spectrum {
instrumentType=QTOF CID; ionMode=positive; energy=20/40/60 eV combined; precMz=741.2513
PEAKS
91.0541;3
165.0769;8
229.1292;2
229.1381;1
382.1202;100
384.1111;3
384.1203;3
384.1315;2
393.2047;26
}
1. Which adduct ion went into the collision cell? [2M+Na]+
2. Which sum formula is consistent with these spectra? C18H21N3O3S
3. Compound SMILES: CCc1ncc(C(=O)Nc2ccc(C)c(C(=O)N3CCOCC3)c2)s1
